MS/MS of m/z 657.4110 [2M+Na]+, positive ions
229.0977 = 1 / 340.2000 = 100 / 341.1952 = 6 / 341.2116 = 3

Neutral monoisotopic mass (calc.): 317.2103
From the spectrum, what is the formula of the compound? C18H27N3O2
Structure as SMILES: O=C(NCCc1cccc(C(=O)NC)c1)C1CCCCN1CC
Which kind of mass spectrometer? Bruker timsTOF Pro 2
Collision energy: stepped 20/40/60 eV
Collision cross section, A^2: 254.2
